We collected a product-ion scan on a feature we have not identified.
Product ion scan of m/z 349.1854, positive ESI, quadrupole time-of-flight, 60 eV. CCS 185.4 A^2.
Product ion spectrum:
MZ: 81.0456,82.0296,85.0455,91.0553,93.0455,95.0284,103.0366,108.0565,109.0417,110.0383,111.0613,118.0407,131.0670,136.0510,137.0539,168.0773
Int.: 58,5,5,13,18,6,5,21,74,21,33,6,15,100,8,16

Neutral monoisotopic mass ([M+H]+): 349.1854 - 1.0073 = 348.1781 Da
43 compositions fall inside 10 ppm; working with C15H23F3N4O2 (+2.3 ppm; RDBE 5).
Assigned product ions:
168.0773 C7H10N3O2+, loss of C8H14F3N
136.0510 C6H6N3O+, loss of C9H18F3NO
131.0670 C7H9F2+, loss of C8H15FN4O2
103.0366 C5H5F2+, loss of C10H19FN4O2
85.0455 C5H6F+, loss of C10H18F2N4O2
Fragment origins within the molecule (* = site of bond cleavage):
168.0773 *C(=O)Nc1cnn(CCOC)c1
136.0510 *CCn1cc(NC(*)=O)cn1
Annotation: COCCn1cc(NC(=O)N(C)C2CCCCC2C(F)(F)F)cn1, C15H23F3N4O2
